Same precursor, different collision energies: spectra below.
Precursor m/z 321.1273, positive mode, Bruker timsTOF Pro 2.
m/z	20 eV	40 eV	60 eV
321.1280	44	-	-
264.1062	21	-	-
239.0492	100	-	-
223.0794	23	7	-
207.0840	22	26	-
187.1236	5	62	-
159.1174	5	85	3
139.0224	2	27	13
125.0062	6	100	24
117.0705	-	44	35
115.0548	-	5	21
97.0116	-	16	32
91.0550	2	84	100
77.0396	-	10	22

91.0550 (C7H7+) becomes the base peak at high energy, while 239.0492 (C10H11N2O3S+) holds that role at low energy.
What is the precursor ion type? [M+H]+
Which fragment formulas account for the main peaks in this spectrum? 239.0492 C10H11N2O3S+, 223.0794 C12H15O2S+, 207.0840 C12H15OS+, 159.1174 C12H15+, 139.0224 C7H7OS+, 125.0062 C6H5OS+, 117.0705 C9H9+, 115.0548 C9H7+
Neutral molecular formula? C16H20N2O3S
Suggested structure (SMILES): Cc1nonc1CS(=O)(=O)c1ccc(C2CCCCC2)cc1
